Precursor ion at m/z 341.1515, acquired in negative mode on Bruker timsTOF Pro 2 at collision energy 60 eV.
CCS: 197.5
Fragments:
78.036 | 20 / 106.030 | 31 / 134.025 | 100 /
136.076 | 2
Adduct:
[M-H]-
Q: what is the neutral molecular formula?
C19H22N2O4
What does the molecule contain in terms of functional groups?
amide, benzene ring, pyridine
Name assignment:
2-oxo-N-[4-(oxolan-3-yloxy)phenyl]-6-propyl-1,2-dihydropyridine-4-carboxamide
Predicted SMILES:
CCCc1cc(C(=O)Nc2ccc(OC3CCOC3)cc2)cc(=O)[nH]1
